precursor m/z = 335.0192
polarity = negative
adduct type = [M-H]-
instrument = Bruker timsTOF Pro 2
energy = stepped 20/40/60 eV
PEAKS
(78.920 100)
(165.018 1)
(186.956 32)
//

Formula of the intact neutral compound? C15H14BrFN2O. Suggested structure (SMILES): CC(NC(=O)Cc1ccc(F)cc1Br)c1cccnc1.
